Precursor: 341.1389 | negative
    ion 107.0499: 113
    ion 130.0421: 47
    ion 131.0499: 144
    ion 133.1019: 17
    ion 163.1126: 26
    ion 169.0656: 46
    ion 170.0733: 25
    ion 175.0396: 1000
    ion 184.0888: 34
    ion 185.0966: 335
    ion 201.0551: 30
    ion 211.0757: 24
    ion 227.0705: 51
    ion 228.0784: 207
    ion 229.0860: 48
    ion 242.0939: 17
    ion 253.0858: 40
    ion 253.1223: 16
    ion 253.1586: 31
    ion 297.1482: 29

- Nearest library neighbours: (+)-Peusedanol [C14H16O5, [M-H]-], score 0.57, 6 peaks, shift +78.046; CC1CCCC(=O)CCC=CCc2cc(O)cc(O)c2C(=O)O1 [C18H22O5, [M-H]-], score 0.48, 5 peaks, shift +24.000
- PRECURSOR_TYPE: [M-H]-
- exact_mass_neutral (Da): 342.1467
- Candidate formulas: C20H22O5 (-1.6 ppm), C13H28ClN2O4P (-3.9 ppm), C14H27ClO7 (+4.8 ppm); 29 CHNOPSFCl formulas within 5 ppm
- Formula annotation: C20H22O5
- Report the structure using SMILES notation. C=CC(C)(CC1CC(C)C(=O)O1)c1c(O)c2c(C)cccc2oc1=O
- Which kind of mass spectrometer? Orbitrap ID-X
- CE: 45% (normalized)
